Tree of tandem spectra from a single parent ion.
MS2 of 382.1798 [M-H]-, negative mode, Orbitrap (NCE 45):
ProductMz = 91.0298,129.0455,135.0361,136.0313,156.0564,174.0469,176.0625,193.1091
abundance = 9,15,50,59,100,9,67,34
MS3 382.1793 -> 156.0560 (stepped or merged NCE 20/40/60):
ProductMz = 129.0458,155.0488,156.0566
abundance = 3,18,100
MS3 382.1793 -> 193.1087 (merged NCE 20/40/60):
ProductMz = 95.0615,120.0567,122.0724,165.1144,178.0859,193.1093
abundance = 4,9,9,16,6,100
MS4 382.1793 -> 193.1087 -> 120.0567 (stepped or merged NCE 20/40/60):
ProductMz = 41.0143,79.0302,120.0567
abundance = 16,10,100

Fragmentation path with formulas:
C19H21FN7O- -(C10H15FN4O)-> C9H6N3-
C19H21FN7O- -(C10H8FN3)-> C9H13N4O- -(C3H7NO)-> C6H6N3-
{"formula": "C19H22FN7O", "smiles": "Cc1nc(C(=O)N(C)C)nc(N2CCC(Nc3ncc(C#N)cc3F)C2)c1C"}
